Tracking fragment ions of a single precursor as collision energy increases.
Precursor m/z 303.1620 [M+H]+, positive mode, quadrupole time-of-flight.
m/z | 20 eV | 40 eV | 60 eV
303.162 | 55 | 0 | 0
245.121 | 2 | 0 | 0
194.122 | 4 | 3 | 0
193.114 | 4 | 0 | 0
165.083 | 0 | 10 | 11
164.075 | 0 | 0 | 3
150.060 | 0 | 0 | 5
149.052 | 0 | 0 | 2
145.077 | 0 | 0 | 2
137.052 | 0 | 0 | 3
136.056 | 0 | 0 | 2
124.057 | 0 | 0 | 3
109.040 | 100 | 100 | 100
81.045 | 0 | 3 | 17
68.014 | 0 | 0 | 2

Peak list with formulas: 165.083 C9H10FN2+; 109.040 C5H5N2O+; 81.045 C4H5N2+
State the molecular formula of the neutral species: C16H19FN4O
Annotation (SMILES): CCCN1CCN(C(=O)c2cn(C)cn2)c2ccc(F)cc21
